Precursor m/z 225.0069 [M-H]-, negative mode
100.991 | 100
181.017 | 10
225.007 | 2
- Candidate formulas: C8H7N2O4P (-0.7 ppm), C9H7ClN2O3 (-1.5 ppm), C7H3FN4O4 (+1.5 ppm), C5H5F3N4OS (+2.5 ppm), C7H11FO3S2 (+3.6 ppm); 7 CHNOPSFCl formulas within 5 ppm
- Which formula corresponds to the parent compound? C9H7ClN2O3
- Which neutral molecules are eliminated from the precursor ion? CO2 (carbon dioxide) to 181.017
- Structure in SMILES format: O=C(O)c1ccc(Cn2cc(Cl)cn2)o1
- Instrument: Orbitrap ID-X
- CE: 15% (normalized)
